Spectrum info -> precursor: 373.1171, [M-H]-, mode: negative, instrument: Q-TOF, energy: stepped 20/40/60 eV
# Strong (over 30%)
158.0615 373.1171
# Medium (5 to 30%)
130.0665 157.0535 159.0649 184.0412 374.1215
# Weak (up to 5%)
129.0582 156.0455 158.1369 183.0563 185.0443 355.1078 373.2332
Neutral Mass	374.1242
Precursor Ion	C20H16F3N2O2-
Fragments	355.1078 C20H14F3N2O-; 184.0412 C11H6NO2-; 183.0563 C11H7N2O-; 158.0615 C10H8NO-; 157.0535 C10H7NO-; 130.0665 C9H8N-
Neutral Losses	H2O (water) to 355.1078
Formula	C20H17F3N2O2
Rdbe	12
Groups	amide, benzene ring, pyridine, trifluoromethyl
Smiles	[nH]1c(=O)c(CC(=O)NC(CC(F)(F)F)c2ccccc2)cc2ccccc12
